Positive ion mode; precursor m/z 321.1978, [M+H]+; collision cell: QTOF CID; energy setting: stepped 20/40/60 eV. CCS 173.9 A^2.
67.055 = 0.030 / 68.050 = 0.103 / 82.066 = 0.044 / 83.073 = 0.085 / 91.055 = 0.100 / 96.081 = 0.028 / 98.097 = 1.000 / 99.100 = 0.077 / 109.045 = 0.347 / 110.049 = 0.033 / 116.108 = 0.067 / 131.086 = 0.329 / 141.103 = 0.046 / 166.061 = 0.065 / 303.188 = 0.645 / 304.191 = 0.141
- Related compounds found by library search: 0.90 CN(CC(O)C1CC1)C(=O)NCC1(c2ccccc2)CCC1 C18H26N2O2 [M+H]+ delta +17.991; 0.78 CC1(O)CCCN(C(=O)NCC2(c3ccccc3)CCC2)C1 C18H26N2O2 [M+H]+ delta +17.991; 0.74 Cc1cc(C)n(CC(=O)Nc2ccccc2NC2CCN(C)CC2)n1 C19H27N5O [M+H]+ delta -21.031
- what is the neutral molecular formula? C18H25FN2O2
- Which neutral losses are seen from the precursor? H2O (water) to 303.188
- Total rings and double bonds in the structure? 7
- Proposed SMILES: C(NC(=O)N(C)CC(O)C1CC1)C1(c2ccc(F)cc2)CCC1
